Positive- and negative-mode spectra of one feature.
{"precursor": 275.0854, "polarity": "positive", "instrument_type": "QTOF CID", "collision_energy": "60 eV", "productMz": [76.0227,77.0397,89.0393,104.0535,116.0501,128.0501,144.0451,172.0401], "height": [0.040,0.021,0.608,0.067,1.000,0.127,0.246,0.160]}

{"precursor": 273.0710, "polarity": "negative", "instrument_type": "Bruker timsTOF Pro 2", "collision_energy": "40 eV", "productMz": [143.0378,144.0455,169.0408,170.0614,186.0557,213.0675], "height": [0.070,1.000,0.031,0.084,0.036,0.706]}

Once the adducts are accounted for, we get 274.0781 from 275.0854 as [M+H]+, 274.0783 from 273.0710 as [M-H]-.
{"formula": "C14H14N2O2S", "fragments": "from the [M-H]- precursor, 213.0675 C12H9N2O2-; 186.0557 C11H8NO2-; 169.0408 C10H5N2O-; 144.0455 C9H6NO-; 143.0378 C9H5NO-", "smiles": "O=C(c1c[nH]c2ccccc2c1=O)N1CCSCC1"}
